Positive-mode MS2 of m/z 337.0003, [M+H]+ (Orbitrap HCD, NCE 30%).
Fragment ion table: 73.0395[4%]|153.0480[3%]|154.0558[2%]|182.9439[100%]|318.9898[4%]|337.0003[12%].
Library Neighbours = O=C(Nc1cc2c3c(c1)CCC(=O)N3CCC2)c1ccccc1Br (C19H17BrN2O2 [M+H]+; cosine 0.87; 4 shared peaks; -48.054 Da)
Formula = C14H13BrN2OS
Fragments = 318.9898 C14H12BrN2S+, 182.9439 C7H4BrO+, 153.0480 C7H9N2S+
Smiles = Cc1cc(C)nc(SCC(=O)c2ccc(Br)cc2)n1
Name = 1-(4-Bromophenyl)-2-[(4,6-dimethylpyrimidin-2-yl)thio]ethanone
